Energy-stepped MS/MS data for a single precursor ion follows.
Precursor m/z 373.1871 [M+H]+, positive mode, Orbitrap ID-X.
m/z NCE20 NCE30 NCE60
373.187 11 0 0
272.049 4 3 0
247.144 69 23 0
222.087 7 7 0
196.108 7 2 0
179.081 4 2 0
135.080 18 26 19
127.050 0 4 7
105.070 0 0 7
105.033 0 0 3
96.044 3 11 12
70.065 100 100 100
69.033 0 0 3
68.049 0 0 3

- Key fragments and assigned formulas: 247.144 C14H19N2O2+; 135.080 C9H11O+; 96.044 C5H6NO+; 70.065 C4H8N+
- Proposed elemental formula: C19H24N4O4
- Which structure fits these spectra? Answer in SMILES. COc1ccc(CCNC(=O)N2CCC(Oc3nccnc3OC)C2)cc1
